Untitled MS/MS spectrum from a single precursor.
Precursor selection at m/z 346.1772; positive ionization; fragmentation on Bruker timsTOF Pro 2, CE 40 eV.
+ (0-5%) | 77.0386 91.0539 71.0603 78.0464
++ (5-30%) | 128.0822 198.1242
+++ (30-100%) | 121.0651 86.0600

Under [M+H]+, neutral M equals 346.1772 - 1.0073 = 345.1699 Da.
Candidates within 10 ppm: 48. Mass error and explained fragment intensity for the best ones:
C15H24FN3O5 -0.2 ppm, 100%
C11H23N9O2S +1.1 ppm, 100%
C18H23N3O4 +3.1 ppm, 100%
C16H20FN7O -4.1 ppm, 100%
C13H24ClN7O2 +5.6 ppm, 100%
Rather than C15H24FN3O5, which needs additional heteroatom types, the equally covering C18H23N3O4 is selected (+3.1 ppm, RDBE 9).
Fragment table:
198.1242 C9H16N3O2+, loss of C9H8O2
128.0822 C5H10N3O+, loss of C13H14O3
121.0651 C8H9O+, loss of C10H15N3O3; methoxybenzyl
86.0600 C4H8NO+, loss of C14H16N2O3
Fragment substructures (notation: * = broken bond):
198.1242 *N1CCOC(c2noc(C(C)C)n2)C1
121.0651 *Cc1ccc(OC)cc1
86.0600 *C1CN(*)CCO1
Identified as COc1ccc(CC(=O)N2CCOC(c3noc(C(C)C)n3)C2)cc1 (molecular formula C18H23N3O4).
